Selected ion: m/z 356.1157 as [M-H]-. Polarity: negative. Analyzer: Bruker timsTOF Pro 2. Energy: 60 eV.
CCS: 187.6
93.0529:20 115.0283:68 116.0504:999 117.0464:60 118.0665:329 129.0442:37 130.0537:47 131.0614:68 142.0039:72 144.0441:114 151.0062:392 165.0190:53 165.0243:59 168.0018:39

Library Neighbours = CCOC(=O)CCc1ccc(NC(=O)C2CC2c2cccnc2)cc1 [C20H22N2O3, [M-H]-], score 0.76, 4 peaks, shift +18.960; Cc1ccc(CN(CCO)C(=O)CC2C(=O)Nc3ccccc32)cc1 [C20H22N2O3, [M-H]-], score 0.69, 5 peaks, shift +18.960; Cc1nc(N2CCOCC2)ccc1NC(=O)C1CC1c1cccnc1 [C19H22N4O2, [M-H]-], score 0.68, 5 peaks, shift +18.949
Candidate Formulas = C13H25Cl2N3O4 (+2.1 ppm), C14H22F3NO4S (+2.3 ppm), C19H20ClN3O2 (-4.0 ppm), C16H21ClFN3O3 (-7.2 ppm), C20H20FNO2S (+8.7 ppm); 73 CHNOPSFCl formulas within 10 ppm
Formula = C19H20ClN3O2
Smiles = O=C(Nc1cccc(Cl)c1N1CCOCC1)C1CC1c1cccnc1
